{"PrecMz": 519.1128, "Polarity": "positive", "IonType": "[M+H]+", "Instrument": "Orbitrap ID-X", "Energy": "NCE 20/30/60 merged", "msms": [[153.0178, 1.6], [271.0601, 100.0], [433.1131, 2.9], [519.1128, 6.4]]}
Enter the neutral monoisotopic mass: 518.1060. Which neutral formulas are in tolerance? C24H22O13 (-1.0 ppm), C18H28Cl2N2O11 (-2.9 ppm), C14H23Cl2F2N10O3P (+3.5 ppm); 313 CHNOPSFCl formulas within 5 ppm. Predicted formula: C24H22O13. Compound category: Phenylpropanoids and polyketides / Flavonoids. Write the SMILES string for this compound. O=c1cc(-c2ccc(O)cc2)oc2cc(OC3OC(COC(=O)CC(=O)O)C(O)C(O)C3O)cc(O)c12. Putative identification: 6''-Malonylcosmosiin.
